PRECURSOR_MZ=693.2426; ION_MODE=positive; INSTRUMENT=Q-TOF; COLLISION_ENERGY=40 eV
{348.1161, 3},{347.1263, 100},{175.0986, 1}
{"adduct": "[2M+H]+", "formula": "C18H14N6O2", "fragments": "347.1263 C18H15N6O2+", "rdbe": "15", "smiles": "O=C(Nc1cccc(-c2nncn2C)c1)c1n[nH]c(=O)c2ccccc12"}
